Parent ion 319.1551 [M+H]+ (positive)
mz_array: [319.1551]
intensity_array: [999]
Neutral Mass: 318.1481
Candidate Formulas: C15H23FO6 (-0.1 ppm), C19H18N4O (-0.7 ppm), C10H24ClFN4O4 (+2.6 ppm), C9H24FN4O5P (+3.1 ppm), C16H24F2O2S (+4.1 ppm); 21 CHNOPSFCl formulas within 5 ppm
Formula: C19H18N4O
Rdbe: 13
Instrument: Orbitrap ID-X
Collision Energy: NCE 20
